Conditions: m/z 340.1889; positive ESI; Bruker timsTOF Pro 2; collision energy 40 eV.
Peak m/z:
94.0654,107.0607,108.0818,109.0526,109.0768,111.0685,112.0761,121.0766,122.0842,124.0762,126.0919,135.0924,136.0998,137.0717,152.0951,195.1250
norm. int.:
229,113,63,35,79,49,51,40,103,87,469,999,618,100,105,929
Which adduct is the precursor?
[M+H]+
Possible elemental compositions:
C14H30FN3OS2 (+0.6 ppm), C17H21N7O (+2.6 ppm), C12H27FN5O3P (-5.7 ppm); 33 CHNOPSFCl formulas within 10 ppm
Give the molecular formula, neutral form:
C17H21N7O
Any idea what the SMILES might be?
COC1CN(Cc2ncnn2-c2ccccc2)CC1c1cn(C)nn1
